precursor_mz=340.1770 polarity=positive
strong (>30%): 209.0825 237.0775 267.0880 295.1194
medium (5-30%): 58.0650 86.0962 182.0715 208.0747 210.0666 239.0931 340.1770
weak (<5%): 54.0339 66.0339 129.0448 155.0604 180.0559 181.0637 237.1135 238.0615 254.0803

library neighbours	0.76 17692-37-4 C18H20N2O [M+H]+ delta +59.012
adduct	[M+H]+
candidate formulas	C9H23FN9O2P (+0.3 ppm), C10H23ClFN9O (-0.3 ppm), C18H21N5O2 (+0.6 ppm), C15H30FNO2S2 (-1.4 ppm), C15H22FN5O3 (-2.8 ppm); 17 CHNOPSFCl formulas within 5 ppm
formula	C18H21N5O2
neutral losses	C2H7N (dimethylamine or ethylamine) to 295.1194
class	Pyrazolopyrimidines / Pyrazolo1,5-apyrimidines
smiles	CN(C)CCCNc1ccn2ncc(-c3ccc4c(c3)OCO4)c2n1
name	RET-IN-3
instrument	Orbitrap ID-X, MSn scans merged into one pseudo-MS2
collision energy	NCE 20/30/40/60 merged
